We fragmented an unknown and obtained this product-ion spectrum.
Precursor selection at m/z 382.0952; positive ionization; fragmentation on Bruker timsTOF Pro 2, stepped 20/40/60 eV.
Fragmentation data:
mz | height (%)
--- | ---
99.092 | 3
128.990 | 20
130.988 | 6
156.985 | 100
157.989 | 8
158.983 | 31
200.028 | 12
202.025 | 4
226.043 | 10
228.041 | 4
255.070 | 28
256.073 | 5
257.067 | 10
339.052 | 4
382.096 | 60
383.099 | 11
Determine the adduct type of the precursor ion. [M+H]+. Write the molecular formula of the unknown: C15H16ClF4N3O2. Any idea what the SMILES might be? O=C(CN1CCN(C(=O)c2cc(Cl)ccc2F)CC1)NCC(F)(F)F.
